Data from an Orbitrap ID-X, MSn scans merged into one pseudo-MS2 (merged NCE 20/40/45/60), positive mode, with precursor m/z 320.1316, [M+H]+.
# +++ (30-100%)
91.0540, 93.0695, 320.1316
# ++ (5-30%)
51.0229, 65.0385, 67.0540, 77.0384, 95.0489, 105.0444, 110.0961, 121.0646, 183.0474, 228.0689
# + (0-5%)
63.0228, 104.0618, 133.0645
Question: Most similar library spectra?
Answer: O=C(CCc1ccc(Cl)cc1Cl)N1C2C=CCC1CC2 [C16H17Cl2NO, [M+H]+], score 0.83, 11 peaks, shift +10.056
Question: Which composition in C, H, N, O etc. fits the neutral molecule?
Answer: C17H21NO3S
Question: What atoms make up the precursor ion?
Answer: C17H22NO3S+
Question: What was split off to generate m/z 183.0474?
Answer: C8H11NO
Question: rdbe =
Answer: 8
Question: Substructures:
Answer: amide, sulfone, benzene ring, pyrrolidine
Question: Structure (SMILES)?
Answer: CS(=O)(=O)c1ccc(CCC(=O)N2C3C=CCC2CC3)cc1
